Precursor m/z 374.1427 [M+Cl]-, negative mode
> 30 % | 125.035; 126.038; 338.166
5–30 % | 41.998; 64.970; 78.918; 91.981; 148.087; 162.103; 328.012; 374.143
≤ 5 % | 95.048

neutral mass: 339.1729
formula: C15H25N5O2S
fragments: 338.166 C15H24N5O2S-, 162.103 C9H12N3-, 126.038 C6H8NS-
neutral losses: ClH (hydrogen chloride) to 338.166
smiles: C1CC1C1CN(S(=O)(=O)N2CCCCC2)CC1c1n[nH]c(C)n1
instrument: Orbitrap ID-X
collision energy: merged NCE 15/20/60
